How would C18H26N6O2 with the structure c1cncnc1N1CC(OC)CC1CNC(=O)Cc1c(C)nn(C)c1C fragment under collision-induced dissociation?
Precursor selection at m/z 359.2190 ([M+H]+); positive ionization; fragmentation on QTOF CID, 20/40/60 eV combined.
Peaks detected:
Big peaks (above 30% of base peak): [123.092 [C7H11N2+]	359.220 [C18H27N6O2+]]
Mid-size peaks (5-30%): [120.056 [C6H6N3+]	160.088 [C9H10N3+]	192.114 [C10H14N3O+]]
Small peaks (below 5%): [151.087 [C8H11N2O+]	152.083 [C7H10N3O+]	209.141 [C10H17N4O+]]
CCS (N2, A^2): 187.7
